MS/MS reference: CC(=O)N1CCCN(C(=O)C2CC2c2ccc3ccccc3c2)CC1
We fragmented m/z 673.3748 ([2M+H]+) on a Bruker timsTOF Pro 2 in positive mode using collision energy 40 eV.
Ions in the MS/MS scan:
127.086 3; 143.119 34; 195.081 29; 295.184 3; 337.192 100
Collision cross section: 249.5
